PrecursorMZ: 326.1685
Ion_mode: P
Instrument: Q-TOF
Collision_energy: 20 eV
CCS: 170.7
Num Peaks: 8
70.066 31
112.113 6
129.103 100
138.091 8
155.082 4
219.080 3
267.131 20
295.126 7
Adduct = [M+H]+
Formula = C16H21F2N3O2
Fragments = 295.126 C15H17F2N2O2+; 267.131 C14H17F2N2O+; 155.082 C7H11N2O2+; 138.091 C8H12NO+; 129.103 C6H13N2O+; 70.066 C4H8N+
Neutral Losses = CH5N (methylamine) to 295.126
Rdbe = 7
Smiles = CNC(=O)C1CCCN1C(=O)NCC(C)c1ccc(F)c(F)c1
